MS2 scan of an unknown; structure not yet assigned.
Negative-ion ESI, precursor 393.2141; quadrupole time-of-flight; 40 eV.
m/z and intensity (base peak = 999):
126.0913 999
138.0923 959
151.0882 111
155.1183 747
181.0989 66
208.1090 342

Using [M+HCOO]-, the arithmetic 393.2141 - 44.9982 gives 348.2159 Da for M.
Elemental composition C18H28N4O3 (-0.7 ppm, RDBE 7), picked from 20 formulas within 10 ppm.
Fragment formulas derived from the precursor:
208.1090 C10H14N3O2-, loss of C9H15NO3
181.0989 C9H13N2O2-, loss of C10H16N2O3
155.1183 C8H15N2O-, loss of C11H14N2O4
151.0882 C8H11N2O-, loss of C11H18N2O4
138.0923 C8H12NO-, loss of C11H17N3O4
126.0913 C7H12NO-, loss of C12H17N3O4
Fragments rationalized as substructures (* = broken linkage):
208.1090 *NC(=O)NCc1ncc(C)c(OC)c1C
181.0989 *C(=O)NCCC(=O)NC1CCCC1
155.1183 *NCCC(=O)NC1CCCC1
126.0913 *CC(=O)NC1CCCC1
Note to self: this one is COc1c(C)cnc(CNC(=O)NCCC(=O)NC2CCCC2)c1C, C18H28N4O3.
